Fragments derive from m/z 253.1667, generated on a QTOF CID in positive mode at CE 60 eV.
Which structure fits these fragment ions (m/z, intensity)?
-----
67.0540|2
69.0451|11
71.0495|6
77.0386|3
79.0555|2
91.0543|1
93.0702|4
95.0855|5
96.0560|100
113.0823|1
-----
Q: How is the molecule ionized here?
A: [M+H]+
Q: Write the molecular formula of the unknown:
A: C12H20N4O2
Q: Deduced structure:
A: CCC1OCCCC1C(=O)NCc1ncn(C)n1
Q: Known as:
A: 2-ethyl-N-[(1-methyl-1H-1,2,4-triazol-3-yl)methyl]oxane-3-carboxamide
